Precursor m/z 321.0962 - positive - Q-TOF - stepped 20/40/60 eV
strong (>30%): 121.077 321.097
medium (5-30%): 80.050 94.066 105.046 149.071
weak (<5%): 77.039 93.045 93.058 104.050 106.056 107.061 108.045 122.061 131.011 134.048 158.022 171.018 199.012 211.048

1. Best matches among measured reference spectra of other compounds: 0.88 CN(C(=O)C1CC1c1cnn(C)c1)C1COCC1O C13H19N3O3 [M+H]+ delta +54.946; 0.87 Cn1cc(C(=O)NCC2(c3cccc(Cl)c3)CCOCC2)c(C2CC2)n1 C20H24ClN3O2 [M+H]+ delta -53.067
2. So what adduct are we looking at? [M+H]+
3. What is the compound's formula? C15H11F3N4O
4. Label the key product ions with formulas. 211.048 C10H6F3N2+, 171.018 C7H2F3N2+, 107.061 C6H7N2+, 104.050 C7H6N+, 94.066 C6H8N+
5. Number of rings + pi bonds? 11
6. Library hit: 5-[(1R,2R)-2-(1-methyl-1H-pyrazol-4-yl)cyclopropyl]-3-(3,4,5-trifluorophenyl)-1,2,4-oxadiazole
7. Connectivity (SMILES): Cn1cc(C2CC2c2nc(-c3cc(F)c(F)c(F)c3)no2)cn1
